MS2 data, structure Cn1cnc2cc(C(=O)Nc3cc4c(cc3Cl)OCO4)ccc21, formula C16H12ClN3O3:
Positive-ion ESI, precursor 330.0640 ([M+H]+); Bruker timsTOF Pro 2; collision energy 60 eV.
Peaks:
tall [> 30 %]: 131.061 [C8H7N2+] 132.069 [C8H8N2+]
medium [5–30 %]: 79.018 104.050 107.013 [C6H3O2+] 137.024 159.056 208.087
